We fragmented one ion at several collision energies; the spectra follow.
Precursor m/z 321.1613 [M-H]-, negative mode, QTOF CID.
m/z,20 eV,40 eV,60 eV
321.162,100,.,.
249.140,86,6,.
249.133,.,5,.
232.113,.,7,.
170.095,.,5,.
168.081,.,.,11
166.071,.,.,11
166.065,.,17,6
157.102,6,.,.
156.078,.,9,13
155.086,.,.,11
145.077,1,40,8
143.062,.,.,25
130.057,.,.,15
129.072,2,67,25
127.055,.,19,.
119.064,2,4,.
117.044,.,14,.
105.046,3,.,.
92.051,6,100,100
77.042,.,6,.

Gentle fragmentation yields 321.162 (C20H21N2O2-) as the main ion, while stronger fragmentation makes 92.051 (C6H6N-) the main ion.
{"fragments": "249.140 C17H17N2-, 168.081 C12H10N-, 155.086 C12H11-, 145.077 C9H9N2-, 143.062 C9H7N2-, 129.072 C10H9-, 127.055 C10H7-, 117.044 C7H5N2-", "formula": "C20H22N2O2", "smiles": "O=C(O)c1cccnc1CN1CC(c2ccccc2)C2(CCC2)C1"}
